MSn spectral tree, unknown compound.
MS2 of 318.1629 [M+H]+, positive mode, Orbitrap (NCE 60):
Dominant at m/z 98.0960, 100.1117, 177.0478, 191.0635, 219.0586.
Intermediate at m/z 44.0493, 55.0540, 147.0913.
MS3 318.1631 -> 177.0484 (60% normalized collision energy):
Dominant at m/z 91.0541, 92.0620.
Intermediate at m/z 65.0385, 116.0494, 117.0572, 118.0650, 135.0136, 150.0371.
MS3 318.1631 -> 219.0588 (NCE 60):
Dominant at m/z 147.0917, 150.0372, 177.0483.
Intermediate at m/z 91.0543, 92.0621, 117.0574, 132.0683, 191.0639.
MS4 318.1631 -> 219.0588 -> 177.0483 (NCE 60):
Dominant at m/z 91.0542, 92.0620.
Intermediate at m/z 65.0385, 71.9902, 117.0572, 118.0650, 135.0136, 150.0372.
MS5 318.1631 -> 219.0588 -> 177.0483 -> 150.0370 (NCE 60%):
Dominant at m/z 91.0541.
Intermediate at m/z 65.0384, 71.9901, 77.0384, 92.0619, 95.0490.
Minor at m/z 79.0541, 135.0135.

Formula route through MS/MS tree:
C17H24N3OS+ -(C8H15NO)-> C9H9N2S+
C17H24N3OS+ -(C6H13N)-> C11H11N2OS+ -(C2H2O)-> C9H9N2S+ -(CHN)-> C8H8NS+
Q: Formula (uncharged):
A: C17H23N3OS
Q: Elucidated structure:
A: Cc1cc2nc(SCC(=O)N3CCCCCC3)[nH]c2cc1C
